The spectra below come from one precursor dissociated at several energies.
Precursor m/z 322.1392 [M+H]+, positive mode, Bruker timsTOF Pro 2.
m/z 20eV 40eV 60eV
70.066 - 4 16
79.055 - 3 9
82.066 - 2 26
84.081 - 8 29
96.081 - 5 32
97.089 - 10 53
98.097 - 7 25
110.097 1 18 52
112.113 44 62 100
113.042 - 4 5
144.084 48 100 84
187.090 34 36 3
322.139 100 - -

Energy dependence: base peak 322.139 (C16H21FN3OS+) at low CE -> 112.113 (C7H14N+) at high CE.
Exercise: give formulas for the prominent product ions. 144.084 C7H14NS+, 112.113 C7H14N+, 110.097 C7H12N+, 98.097 C6H12N+, 97.089 C6H11N+, 96.081 C6H10N+, 84.081 C5H10N+, 82.066 C5H8N+. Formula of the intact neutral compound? C16H20FN3OS. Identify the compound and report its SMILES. CN1CCCC(CSc2nnc(Cc3ccccc3F)o2)C1.
